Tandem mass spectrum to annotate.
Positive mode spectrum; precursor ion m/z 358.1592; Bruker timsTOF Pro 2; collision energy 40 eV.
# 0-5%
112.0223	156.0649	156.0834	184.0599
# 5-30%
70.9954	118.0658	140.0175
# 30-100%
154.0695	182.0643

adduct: [M+H]+
formula: C19H23N3O2S
smiles: c1(CC(C)C)nc(C)c(C(=O)N2c3ccccc3CC2C(=O)NC)s1
